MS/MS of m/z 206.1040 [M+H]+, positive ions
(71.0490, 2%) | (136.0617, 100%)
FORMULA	C9H11N5O
FRAGMENTS	136.0617 C5H6N5+
DIAGNOSTIC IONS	136.0617 = protonated adenine
CLASS	Purines and purine derivatives
GROUPS	imidazole, pyrimidine
SMILES	Nc1ncnc2c1ncn2C1CCCO1
INSTRUMENT	Orbitrap ID-X
COLLISION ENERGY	20% (normalized)
